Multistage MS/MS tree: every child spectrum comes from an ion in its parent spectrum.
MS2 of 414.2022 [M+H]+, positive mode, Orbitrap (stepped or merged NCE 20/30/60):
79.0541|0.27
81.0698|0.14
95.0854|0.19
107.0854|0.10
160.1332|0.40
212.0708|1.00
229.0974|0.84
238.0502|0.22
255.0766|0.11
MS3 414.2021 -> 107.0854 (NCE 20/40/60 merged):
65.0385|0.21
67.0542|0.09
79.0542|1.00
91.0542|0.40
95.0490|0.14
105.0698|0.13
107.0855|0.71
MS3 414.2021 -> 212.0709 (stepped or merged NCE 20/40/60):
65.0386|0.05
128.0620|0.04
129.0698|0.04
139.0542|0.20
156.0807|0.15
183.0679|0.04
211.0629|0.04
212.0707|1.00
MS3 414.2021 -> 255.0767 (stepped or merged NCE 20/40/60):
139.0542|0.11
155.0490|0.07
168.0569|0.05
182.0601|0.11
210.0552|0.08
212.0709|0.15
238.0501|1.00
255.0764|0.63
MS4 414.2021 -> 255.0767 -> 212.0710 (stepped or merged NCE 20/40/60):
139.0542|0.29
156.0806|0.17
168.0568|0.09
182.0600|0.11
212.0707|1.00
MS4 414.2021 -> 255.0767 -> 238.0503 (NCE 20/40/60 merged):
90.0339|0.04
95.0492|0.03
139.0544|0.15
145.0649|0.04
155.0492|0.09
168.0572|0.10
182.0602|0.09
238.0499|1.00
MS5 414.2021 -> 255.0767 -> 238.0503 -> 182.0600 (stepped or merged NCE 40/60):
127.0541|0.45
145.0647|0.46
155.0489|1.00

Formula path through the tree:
C22H28N3O5+ -(C14H17N3O5)-> C8H11+
C22H28N3O5+ -(C9H18N2O3)-> C13H10NO2+
C22H28N3O5+ -(C8H17NO2)-> C14H11N2O3+ -(CHNO)-> C13H10NO2+
C22H28N3O5+ -(C8H17NO2)-> C14H11N2O3+ -(H3N)-> C14H8NO3+ -(C2O2)-> C12H8NO+
{"formula": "C22H27N3O5", "smiles": "NC(=O)c1ccccc1Oc1ccc(NC(=O)NC(CCO)C2CCOCC2)cc1"}
